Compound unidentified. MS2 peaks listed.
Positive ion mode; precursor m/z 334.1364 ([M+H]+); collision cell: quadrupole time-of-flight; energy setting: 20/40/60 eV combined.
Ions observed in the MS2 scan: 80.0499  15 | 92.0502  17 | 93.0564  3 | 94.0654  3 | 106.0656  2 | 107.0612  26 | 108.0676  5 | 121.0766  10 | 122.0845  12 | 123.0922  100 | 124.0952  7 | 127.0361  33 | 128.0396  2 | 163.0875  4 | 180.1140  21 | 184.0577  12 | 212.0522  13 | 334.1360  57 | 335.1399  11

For [M+H]+ the neutral molecule weighs 334.1364 - 1.0073 = 333.1291.
Taking C17H17F2N3O2 from the 53 candidates at 10 ppm (+0.7 ppm error, RDBE 10).
Top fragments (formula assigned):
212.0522 C10H8F2NO2+, loss of C7H10N2
184.0577 C9H8F2NO+, loss of C8H10N2O
127.0361 C7H5F2+, loss of C10H13N3O2
123.0922 C7H11N2+, loss of C10H7F2NO2
80.0499 C5H6N+, loss of C12H12F2N2O2
Correct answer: CN(Cc1ccncc1)C(=O)CNC(=O)Cc1c(F)cccc1F with formula C17H17F2N3O2
